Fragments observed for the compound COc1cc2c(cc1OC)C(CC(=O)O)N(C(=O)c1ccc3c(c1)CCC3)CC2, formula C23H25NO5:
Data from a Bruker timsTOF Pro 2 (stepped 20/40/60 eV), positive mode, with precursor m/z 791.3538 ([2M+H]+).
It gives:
396.1813 999 C23H26NO5+
145.0655 659 C10H9O+
336.1600 435 C21H22NO3+
378.1709 265 C23H24NO4+
216.1026 252 C13H14NO2+
192.1023 68 C11H14NO2+
352.1904 43 C22H26NO3+
234.1131 36 C13H16NO3+
